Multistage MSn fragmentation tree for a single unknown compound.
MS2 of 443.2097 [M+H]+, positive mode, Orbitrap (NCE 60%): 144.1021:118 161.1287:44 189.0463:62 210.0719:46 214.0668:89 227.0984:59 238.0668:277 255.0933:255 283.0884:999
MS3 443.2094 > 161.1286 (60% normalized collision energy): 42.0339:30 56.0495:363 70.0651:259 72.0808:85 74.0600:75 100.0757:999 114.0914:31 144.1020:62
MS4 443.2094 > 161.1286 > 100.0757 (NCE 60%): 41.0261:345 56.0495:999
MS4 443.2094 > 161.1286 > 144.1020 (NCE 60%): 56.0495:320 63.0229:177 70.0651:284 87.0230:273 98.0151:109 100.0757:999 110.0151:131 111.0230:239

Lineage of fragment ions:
C23H28FN4O4+ -(C16H11FN2O2)-> C7H17N2O2+ -(C2H7NO)-> C5H10NO+
C23H28FN4O4+ -(C16H11FN2O2)-> C7H17N2O2+ -(H3N)-> C7H14NO2+
{"formula": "C23H27FN4O4", "smiles": "Cc1[nH]c(C=C2C(=O)Nc3ccc(F)cc32)c(C)c1C(=O)NCC(O)CN1CCOCC1"}
